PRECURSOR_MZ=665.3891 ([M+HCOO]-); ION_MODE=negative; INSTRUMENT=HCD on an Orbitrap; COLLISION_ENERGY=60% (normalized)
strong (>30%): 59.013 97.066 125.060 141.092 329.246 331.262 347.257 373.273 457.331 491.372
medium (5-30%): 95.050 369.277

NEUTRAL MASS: 620.3924
FORMULA: C35H56O9
DIAGNOSTIC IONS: 59.013 = acetate or sugar cross-ring ion
CLASS: Lipids and lipid-like molecules > Prenol lipids > Triterpenoids
NP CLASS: Terpenoids / Triterpenoids / Dammarane and Protostane triterpenoids
GROUPS: carboxylic acid, ester, alcohol, steroid-type tetracycle
SMILES: C=C(C)C(O)CCC(C)(O)C1(O)CCC2(C)C1C(OC(C)=O)CC1C3(C)CCC(OC(=O)CC(=O)O)C(C)(C)C3CCC12C
REPORTED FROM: Betula pendula
